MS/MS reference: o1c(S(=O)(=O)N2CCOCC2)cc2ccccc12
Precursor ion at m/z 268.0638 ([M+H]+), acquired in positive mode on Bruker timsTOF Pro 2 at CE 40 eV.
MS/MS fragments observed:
strong (>30%): 133.029 89.039 [C7H5+] 105.034
medium (5-30%): 86.060 [C4H8NO+] 77.040 [C6H5+] 117.034 [C8H5O+] 105.071
weak (<5%): 176.107 91.055 [C7H7+] 204.103 118.042 [C8H6O+] 109.011 131.050 160.076
